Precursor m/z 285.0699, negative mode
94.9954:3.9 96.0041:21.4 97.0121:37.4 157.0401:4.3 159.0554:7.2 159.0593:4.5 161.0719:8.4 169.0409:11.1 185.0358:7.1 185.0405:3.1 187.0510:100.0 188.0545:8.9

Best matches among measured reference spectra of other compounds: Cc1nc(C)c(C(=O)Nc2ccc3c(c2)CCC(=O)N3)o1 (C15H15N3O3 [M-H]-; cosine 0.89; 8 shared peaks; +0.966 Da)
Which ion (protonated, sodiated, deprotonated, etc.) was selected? [M-H]-
What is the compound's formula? C15H14N2O2S
Putative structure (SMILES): O=C(Cc1cccs1)Nc1ccc2c(c1)CCC(=O)N2
Which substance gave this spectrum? N-(2-oxo-1,2,3,4-tetrahydroquinolin-6-yl)-2-(thiophen-2-yl)acetamide
Which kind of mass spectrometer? Bruker timsTOF Pro 2
Which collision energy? 40 eV
Collision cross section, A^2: 172.0
